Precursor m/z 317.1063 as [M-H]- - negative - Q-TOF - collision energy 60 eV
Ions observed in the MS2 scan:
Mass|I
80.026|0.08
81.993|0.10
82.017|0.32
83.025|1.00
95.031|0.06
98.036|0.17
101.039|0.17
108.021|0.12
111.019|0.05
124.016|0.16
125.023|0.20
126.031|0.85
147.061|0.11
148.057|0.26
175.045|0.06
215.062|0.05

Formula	C15H15FN4O3
Smiles	CC1c2ccc(F)cc2CCN1C(=O)c1[nH]c(=O)[nH]c(=O)c1N
